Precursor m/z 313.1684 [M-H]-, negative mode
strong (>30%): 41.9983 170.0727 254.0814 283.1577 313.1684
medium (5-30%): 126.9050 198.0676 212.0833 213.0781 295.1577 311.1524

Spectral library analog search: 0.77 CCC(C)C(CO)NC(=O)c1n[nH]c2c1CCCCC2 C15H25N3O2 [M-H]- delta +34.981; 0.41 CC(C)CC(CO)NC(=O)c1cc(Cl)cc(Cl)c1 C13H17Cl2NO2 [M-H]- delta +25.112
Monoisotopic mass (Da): 314.1743
Which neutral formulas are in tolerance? C11H24F2N4O4 (-2.8 ppm), C9H27ClN8S (-3.5 ppm), C17H22N4O2 (+4.5 ppm); 12 CHNOPSFCl formulas within 5 ppm
Which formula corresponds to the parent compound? C17H22N4O2
Proposed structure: CCC(C)C(CO)NC(=O)c1cccc(Nc2ncccn2)c1
MS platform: Orbitrap ID-X
Energy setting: NCE 45%
